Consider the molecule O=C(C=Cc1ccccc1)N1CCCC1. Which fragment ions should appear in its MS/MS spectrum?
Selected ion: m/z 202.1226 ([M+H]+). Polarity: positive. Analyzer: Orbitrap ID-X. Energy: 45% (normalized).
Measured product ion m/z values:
> 30 %: m/z 103.054, 131.049
5–30 %: m/z 55.054, 72.080, 98.060, 202.123
